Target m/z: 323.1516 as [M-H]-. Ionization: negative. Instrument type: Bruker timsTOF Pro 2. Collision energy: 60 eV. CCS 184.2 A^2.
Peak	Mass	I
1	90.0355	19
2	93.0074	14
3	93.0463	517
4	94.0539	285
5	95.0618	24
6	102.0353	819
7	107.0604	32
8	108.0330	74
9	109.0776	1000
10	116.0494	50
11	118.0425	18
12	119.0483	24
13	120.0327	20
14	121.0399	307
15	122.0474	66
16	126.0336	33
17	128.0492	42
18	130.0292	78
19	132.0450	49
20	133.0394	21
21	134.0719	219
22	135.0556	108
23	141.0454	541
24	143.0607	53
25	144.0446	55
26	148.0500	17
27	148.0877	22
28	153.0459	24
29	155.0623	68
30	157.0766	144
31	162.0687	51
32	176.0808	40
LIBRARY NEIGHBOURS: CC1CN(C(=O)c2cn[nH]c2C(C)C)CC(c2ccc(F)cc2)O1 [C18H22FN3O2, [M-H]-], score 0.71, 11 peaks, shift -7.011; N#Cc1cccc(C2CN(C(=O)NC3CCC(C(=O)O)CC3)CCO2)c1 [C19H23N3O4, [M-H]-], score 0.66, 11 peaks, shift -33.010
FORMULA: C18H20N4O2
FRAGMENTS: 141.0454 C9H5N2-, 121.0399 C6H5N2O-, 109.0776 C6H9N2-, 102.0353 C7H4N-, 93.0463 C5H5N2-
GROUPS: amide, nitrile, benzene ring, morpholine, pyrazole
SMILES: c1ccc(C2CN(C(=O)c3cn[nH]c3C(C)C)CCO2)cc1C#N
